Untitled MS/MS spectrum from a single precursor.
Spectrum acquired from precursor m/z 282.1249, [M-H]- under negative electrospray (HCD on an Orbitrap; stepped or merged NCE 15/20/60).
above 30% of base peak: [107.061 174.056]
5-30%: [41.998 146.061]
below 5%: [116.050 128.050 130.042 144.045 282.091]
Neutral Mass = 283.1321
Precursor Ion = C16H16N3O2-
Fragments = 174.056 C10H8NO2-, 146.061 C9H8NO-, 107.061 C6H7N2-, 41.998 CNO-
Diagnostic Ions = 41.998 = cyanate
Formula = C16H17N3O2
Rdbe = 10
Groups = alcohol, urea, benzene ring, pyridine
Smiles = Cc1cnccc1NC(=O)NC1c2ccccc2CC1O
